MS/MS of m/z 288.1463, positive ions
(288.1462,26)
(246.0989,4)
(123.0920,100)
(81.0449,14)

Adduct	[M+H]+
Neutral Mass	287.1382
Candidate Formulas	C14H17N5O2 (+2.8 ppm), C14H25NOS2 (+4.4 ppm), C8H19F2N5O4 (-5.2 ppm), C9H18ClN9 (+5.8 ppm); 19 CHNOPSFCl formulas within 10 ppm
Formula	C14H17N5O2
Smiles	CCn1cc(C#N)c(=O)n(Cc2ccn(C(C)C)n2)c1=O
Instrument	Bruker timsTOF Pro 2
Collision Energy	20 eV
Ccs	169.2
